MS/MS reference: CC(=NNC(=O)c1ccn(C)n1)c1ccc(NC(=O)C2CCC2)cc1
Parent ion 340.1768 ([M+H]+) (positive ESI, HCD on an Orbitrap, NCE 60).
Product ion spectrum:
55.0540	8
65.0382	12
83.0600	19
91.0539	7
109.0393	6
117.0570	8
118.0648	25
133.0757	20
134.0598	22
146.0598	38
187.0865	100
215.1181	13
